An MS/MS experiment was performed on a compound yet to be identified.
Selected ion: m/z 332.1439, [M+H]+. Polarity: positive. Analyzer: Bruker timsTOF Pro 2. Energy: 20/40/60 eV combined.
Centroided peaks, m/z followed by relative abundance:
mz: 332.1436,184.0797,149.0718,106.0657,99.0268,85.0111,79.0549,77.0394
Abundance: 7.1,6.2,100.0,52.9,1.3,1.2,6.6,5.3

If [M+H]+ is correct, the neutral compound is 332.1439 - 1.0073 = 331.1366 Da.
Elemental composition C17H21N3O2S (+3.6 ppm, RDBE 9), picked from 52 formulas within 10 ppm.
Consistent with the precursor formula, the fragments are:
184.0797 C9H14NOS+, loss of C8H8N2O
149.0718 C8H9N2O+, loss of C9H13NOS
106.0657 C7H8N+, loss of C10H14N2O2S
77.0394 C6H5+, loss of C11H17N3O2S
Fragments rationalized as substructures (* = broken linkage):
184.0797 *N1CC(C)OC(c2ccsc2)C1
149.0718 *C(=O)NCc1cccc(C)n1
106.0657 *Cc1cccc(C)n1
The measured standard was 2-methyl-N-[(6-methylpyridin-2-yl)methyl]-6-(thiophen-3-yl)morpholine-4-carboxamide (C17H21N3O2S), SMILES Cc1cccc(CNC(=O)N2CC(C)OC(c3ccsc3)C2)n1.
Stereoisomers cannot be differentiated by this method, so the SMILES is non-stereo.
